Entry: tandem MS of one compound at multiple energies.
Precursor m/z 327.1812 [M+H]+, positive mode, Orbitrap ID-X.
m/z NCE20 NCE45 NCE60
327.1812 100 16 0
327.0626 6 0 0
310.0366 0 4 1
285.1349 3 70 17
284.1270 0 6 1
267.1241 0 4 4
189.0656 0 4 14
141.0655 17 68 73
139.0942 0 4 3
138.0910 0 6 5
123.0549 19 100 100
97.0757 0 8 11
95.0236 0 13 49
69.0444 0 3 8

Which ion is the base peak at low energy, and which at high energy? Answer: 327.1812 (C18H23N4O2+) and 123.0549 (C6H7N2O+), respectively.
1. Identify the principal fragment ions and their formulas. 285.1349 C15H17N4O2+, 189.0656 C10H9N2O2+, 123.0549 C6H7N2O+, 97.0757 C5H9N2+, 95.0236 C4H3N2O+
2. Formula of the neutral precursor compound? C18H22N4O2
3. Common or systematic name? 1-ETHYL-N-(2-OXO-1-PROPYL-1,2,3,4-TETRAHYDROQUINOLIN-6-YL)-1H-PYRAZOLE-3-CARBOXAMIDE
4. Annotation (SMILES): CCCN1C(=O)CCc2cc(NC(=O)c3ccn(CC)n3)ccc21
